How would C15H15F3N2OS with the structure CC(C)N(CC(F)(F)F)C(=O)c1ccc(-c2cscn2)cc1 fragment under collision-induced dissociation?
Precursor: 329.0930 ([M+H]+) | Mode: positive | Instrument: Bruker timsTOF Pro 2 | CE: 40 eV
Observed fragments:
162.0380  100
188.0174  36
106.0102  33
287.0461  15
135.0269  15
126.0167  12
160.0223  11
164.0343  6
267.0396  5
91.0545  5
